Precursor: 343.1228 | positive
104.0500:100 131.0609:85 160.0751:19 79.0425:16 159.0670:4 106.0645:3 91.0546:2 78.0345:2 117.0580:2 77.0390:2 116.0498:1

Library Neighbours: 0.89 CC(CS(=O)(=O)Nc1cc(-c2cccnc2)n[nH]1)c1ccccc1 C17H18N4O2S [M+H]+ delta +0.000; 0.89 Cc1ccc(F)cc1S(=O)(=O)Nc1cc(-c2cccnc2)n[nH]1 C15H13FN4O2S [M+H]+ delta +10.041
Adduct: [M+H]+
Neutral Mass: 342.1150
Candidate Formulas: C17H18N4O2S (+1.4 ppm), C14H16F2N4O4 (+4.6 ppm), C9H19FN6O5S (+9.8 ppm); 78 CHNOPSFCl formulas within 10 ppm
Formula: C17H18N4O2S
Fragments: 159.0670 C8H7N4+, 79.0425 C5H5N+
Rdbe: 11
Smiles: CC(CS(=O)(=O)Nc1cc(-c2ccncc2)n[nH]1)c1ccccc1
Instrument: Bruker timsTOF Pro 2
Collision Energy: 60 eV
Ccs: 184.4
